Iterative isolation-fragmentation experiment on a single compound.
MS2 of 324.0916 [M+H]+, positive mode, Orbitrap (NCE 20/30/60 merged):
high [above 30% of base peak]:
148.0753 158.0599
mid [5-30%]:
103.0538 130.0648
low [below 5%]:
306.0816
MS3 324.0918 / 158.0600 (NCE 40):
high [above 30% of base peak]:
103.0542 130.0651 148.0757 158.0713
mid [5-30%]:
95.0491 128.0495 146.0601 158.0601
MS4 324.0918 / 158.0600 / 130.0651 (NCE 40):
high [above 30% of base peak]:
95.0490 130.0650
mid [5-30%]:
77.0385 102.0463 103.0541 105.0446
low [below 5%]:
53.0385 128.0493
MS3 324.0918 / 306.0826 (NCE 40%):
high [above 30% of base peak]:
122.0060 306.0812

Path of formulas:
C16H14N5OS+, minus C6H6N4S gives C10H8NO+, minus CO gives C9H8N+
C16H14N5OS+, minus H2O gives C16H12N5S+
{"formula": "C16H13N5OS", "smiles": "Cn1ccc2c(C(=O)Nc3cn[nH]c3-c3nccs3)cccc21"}
